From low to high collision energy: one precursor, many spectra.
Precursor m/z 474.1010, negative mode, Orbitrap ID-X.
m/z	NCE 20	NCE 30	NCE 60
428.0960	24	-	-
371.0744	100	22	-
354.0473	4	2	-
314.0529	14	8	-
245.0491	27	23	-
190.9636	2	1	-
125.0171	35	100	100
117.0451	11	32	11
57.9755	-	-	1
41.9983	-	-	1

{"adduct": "[M+HCOO]-", "fragments": "428.0960 C18H18N7O2S2-; 371.0744 C16H15N6OS2-", "formula": "C18H19N7O2S2", "smiles": "CNC(=O)NC(=O)CSc1nnc(CSc2ccc(C)nn2)n1-c1ccccc1"}
